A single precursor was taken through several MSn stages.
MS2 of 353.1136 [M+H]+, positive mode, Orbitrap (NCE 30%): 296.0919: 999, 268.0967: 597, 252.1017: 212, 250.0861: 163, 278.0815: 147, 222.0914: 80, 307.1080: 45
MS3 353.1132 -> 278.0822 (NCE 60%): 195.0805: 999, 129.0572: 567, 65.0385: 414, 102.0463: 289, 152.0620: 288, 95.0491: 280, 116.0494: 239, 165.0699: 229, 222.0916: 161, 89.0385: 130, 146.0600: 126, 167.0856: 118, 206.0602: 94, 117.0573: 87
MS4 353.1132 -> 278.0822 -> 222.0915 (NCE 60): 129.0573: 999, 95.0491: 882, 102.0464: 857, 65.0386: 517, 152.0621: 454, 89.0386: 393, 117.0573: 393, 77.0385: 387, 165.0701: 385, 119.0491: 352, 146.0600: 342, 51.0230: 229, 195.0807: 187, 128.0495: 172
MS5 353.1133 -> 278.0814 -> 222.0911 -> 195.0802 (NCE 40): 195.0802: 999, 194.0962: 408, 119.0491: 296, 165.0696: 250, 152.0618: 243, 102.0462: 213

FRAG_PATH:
C19H17N2O5+ -(C2H5NO2)-> C17H12NO3+ -(C2O2)-> C15H12NO+ -(CHN)-> C14H11O+
{"formula": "C19H16N2O5", "class": "Organic acids and derivatives > Carboxylic acids and derivatives > Amino acids, peptides, and analogues", "name": "Roxadustat", "smiles": "Cc1nc(C(=O)NCC(=O)O)c(O)c2ccc(Oc3ccccc3)cc12"}
